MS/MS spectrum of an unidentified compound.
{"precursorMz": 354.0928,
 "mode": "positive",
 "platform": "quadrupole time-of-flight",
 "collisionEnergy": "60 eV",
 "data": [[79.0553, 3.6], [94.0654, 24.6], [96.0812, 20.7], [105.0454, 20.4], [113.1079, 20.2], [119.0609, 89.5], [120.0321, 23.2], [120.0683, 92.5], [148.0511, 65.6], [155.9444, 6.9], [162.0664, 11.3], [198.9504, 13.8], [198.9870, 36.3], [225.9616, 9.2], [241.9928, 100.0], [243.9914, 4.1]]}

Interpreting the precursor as [M+H]+ gives M = 354.0928 - 1.0073, i.e. 353.0855 Da.
Elemental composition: C14H20BrN5O, +1.1 ppm, RDBE 7.
Fragment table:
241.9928 C8H9BrN3O+, loss of C6H12N2
198.9870 C7H8BrN2+, loss of C7H13N3O
198.9504 C6H4BrN2O+, loss of C8H17N3
120.0683 C7H8N2+, loss of C7H13BrN3O
119.0609 C7H7N2+, loss of C7H14BrN3O
113.1079 C6H13N2+, loss of C8H8BrN3O
105.0454 C6H5N2+, loss of C8H16BrN3O
96.0812 C6H10N+, loss of C8H11BrN4O
94.0654 C6H8N+, loss of C8H13BrN4O
Bond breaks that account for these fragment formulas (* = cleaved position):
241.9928 *C(=O)Nc1cc(N(C)C)c(Br)cn1
198.9870 *c1cc(N(C)C)c(Br)cn1
198.9504 *C(=O)Nc1cc(*)c(Br)cn1
120.0683 *c1cc(N(C)C)c(*)cn1
Assigned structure CN(C)c1cc(NC(=O)N2CC3CCC2CN3)ncc1Br; molecular formula C14H20BrN5O.
